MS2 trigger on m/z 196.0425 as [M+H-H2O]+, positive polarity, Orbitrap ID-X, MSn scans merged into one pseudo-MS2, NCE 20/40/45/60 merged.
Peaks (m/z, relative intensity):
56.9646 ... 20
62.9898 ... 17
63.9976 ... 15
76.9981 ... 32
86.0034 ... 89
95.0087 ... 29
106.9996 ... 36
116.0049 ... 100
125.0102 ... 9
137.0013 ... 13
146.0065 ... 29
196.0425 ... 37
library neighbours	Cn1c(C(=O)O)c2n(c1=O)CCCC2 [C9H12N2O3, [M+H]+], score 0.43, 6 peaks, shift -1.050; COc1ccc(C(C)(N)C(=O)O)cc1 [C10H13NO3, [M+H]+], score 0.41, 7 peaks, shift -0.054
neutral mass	213.0460
formula	C9H11NO3S
groups	carboxylic acid, thiazole
name	4-methyl-2-(oxolan-2-yl)-1,3-thiazole-5-carboxylic acid
smiles	Cc1nc(C2CCCO2)sc1C(=O)O
